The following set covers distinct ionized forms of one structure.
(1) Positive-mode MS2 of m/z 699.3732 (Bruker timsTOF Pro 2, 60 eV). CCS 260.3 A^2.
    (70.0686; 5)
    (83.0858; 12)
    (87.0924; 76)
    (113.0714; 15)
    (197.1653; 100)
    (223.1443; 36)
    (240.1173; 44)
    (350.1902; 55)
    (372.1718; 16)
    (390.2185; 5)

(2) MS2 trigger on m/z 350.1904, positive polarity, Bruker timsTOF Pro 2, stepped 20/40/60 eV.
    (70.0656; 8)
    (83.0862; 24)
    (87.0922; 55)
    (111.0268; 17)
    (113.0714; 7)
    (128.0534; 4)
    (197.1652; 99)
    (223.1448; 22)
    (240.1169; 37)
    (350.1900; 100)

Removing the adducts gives 349.1830 from 699.3732 as [2M+H]+; 349.1831 from 350.1904 as [M+H]+.
Question: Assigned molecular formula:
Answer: C18H27N3O2S
Question: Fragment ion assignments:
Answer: from the [M+H]+ precursor, 240.1169 C11H18N3OS+, 223.1448 C12H19N2O2+, 197.1652 C11H21N2O+, 87.0922 C4H11N2+, 83.0862 C6H11+
Question: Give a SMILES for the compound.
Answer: O=C(NCCc1cccs1)NC1CCN(C(=O)C2CCCCC2)C1
